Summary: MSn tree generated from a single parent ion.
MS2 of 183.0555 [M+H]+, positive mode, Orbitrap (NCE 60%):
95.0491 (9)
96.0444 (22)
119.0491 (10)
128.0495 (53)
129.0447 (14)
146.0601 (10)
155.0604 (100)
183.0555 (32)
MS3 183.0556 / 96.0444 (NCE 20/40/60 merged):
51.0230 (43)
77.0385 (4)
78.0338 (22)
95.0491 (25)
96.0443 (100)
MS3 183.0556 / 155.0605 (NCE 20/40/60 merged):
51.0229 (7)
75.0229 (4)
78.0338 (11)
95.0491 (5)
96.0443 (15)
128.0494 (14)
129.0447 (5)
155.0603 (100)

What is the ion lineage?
C11H7N2O+, minus CO gives C10H7N2+
Best-fit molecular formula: C11H6N2O. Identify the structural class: Carbonyl compounds. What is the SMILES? O=C1c2ncccc2-c2cccnc21. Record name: 1,8-Diazafluoren-9-one.
